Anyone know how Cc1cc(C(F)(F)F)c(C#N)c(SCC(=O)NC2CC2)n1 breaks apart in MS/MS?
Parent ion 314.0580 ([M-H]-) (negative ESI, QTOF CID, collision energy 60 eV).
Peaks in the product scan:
m/z=68.996 | I=3.6 | label=CF3-
m/z=112.003 | I=4.8
m/z=115.030 | I=4.8 | label=C7H3N2-
m/z=118.010 | I=5.9
m/z=138.016 | I=3.9 | label=C7H2F2N-
m/z=143.004 | I=8.6
m/z=158.022 | I=6.5 | label=C7H3F3N-
m/z=163.011 | I=24.7 | label=C8HF2N2-
m/z=168.979 | I=7.4 | label=C7HF2NS-
m/z=174.977 | I=11.1
m/z=183.018 | I=100.0 | label=C8H2F3N2-
m/z=185.033 | I=11.9 | label=C8H4F3N2-
m/z=188.986 | I=11.1 | label=C7H2F3NS-
m/z=194.983 | I=16.8 | label=C8HF2N2S-
m/z=201.028 | I=5.3
m/z=201.994 | I=3.6 | label=C8H3F3NS-
m/z=214.990 | I=39.0 | label=C8H2F3N2S-
m/z=217.005 | I=9.1 | label=C8H4F3N2S-
